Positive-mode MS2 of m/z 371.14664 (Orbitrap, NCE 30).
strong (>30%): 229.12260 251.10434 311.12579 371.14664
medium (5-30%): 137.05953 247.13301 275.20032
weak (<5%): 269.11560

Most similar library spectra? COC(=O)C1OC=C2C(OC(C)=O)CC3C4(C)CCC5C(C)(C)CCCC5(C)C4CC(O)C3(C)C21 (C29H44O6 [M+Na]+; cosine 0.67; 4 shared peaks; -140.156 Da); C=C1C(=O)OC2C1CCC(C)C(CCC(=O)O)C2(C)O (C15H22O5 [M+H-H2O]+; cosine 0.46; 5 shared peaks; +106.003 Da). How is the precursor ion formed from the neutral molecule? [M+Na]+. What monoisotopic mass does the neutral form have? 348.1573. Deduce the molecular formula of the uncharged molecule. C19H24O6. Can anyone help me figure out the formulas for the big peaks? 311.12579 C17H20NaO4+, 269.11560 C15H18NaO3+, 251.10434 C15H16NaO2+, 247.13301 C15H19O3+, 229.12260 C15H17O2+, 137.05953 C8H9O2+. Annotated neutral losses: C2H4O2 (acetic acid) to 311.12579. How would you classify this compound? Prenol lipids / Sesquiterpenoids. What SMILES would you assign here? CC12C(C)CCC(OC(C)=O)C1C(=O)c1occ(C)c1C2OC(C)=O.
